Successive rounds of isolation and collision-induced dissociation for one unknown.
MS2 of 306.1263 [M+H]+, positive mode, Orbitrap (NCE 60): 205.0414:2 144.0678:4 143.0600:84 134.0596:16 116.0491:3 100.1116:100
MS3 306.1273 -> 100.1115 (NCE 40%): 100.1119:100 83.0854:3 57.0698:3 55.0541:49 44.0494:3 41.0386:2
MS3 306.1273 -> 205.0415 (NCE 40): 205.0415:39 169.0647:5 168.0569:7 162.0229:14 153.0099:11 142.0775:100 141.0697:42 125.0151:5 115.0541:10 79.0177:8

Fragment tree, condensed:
C15H20N3O2S+ -(C9H6N2O2S)-> C6H14N+
- State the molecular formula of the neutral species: C15H19N3O2S
- What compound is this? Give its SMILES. S(=O)(=O)(Nc1cccc2cccnc12)N1CCC(C)CC1
